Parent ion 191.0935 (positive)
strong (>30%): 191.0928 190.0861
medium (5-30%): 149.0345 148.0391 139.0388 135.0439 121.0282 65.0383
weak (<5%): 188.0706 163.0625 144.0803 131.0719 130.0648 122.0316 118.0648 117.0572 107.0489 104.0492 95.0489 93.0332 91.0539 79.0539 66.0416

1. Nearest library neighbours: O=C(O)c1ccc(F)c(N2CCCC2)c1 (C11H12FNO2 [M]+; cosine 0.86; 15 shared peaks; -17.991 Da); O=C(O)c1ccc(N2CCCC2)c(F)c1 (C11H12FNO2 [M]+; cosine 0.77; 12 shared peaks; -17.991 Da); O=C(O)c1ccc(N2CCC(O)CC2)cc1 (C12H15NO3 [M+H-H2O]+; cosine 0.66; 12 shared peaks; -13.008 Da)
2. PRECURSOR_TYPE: [M]+
3. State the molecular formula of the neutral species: C11H13NO2
4. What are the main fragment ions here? 190.0861 C11H12NO2+; 148.0391 C8H6NO2+; 144.0803 C10H10N+; 135.0439 C8H7O2+; 121.0282 C7H5O2+
5. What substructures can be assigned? carboxylic acid, aniline nitrogen, benzene ring, pyrrolidine
6. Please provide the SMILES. N1(c2cccc(C(=O)O)c2)CCCC1
7. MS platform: Orbitrap ID-X
8. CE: NCE 20/60 merged
